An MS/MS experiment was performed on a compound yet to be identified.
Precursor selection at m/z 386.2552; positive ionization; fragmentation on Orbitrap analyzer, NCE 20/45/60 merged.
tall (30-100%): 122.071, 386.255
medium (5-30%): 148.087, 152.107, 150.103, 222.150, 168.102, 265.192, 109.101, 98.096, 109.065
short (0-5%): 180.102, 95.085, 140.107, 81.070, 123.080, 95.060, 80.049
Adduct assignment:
[M+H]+
Suggest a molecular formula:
C21H31N5O2
Likely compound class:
Organoheterocyclic compounds > Diazinanes > Piperazines
Can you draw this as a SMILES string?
O=C1CC2(CCCC2)CC(=O)N1CCCCN1CCN(c2ncccn2)CC1
Identify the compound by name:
buspirone
